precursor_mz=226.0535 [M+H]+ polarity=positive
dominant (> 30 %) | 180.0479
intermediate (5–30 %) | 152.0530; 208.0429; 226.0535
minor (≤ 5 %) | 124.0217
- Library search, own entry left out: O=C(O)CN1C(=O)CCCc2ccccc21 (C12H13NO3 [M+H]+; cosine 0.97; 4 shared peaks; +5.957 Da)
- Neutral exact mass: 225.0460
- So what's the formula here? C10H11NO3S
- Formula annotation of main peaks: 208.0429 C10H10NO2S+; 180.0479 C9H10NOS+; 152.0530 C8H10NS+
- Structure, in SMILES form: O=C(O)CN1C(=O)CCCc2sccc21
- Which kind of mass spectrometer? Orbitrap ID-X
- Which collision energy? NCE 20
